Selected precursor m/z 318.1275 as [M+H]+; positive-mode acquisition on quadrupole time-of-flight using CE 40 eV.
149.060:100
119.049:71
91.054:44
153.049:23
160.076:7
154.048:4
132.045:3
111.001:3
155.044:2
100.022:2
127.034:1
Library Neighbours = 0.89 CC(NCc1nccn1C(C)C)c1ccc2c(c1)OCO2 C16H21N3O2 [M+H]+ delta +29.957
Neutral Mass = 317.1198
Candidate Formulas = C9H19N9S2 (-0.8 ppm), C12H22ClF2NO4 (-1.0 ppm), C16H19N3O2S (+1.3 ppm); 47 CHNOPSFCl formulas within 10 ppm
Formula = C16H19N3O2S
Precursor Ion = C16H20N3O2S+
Fragments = 149.060 C9H9O2+; 119.049 C8H7O+; 91.054 C7H7+
Name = 1-[2-(methoxymethyl)benzoyl]-4-(1,3-thiazol-2-yl)piperazine
Smiles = N1(c2nccs2)CCN(C(=O)c2ccccc2COC)CC1
